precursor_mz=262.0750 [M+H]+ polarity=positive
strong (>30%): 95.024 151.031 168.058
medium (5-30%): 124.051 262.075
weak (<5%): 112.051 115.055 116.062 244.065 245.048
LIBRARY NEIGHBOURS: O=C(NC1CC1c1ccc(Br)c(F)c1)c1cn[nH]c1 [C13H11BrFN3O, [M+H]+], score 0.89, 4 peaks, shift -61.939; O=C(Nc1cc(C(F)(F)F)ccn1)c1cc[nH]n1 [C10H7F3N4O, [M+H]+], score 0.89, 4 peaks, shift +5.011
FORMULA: C13H12ClN3O
GROUPS: amide, benzene ring, pyrazole, aryl chloride
SMILES: O=C(NC1CC1c1cccc(Cl)c1)c1cc[nH]n1
INSTRUMENT: Bruker timsTOF Pro 2
COLLISION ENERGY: 20 eV
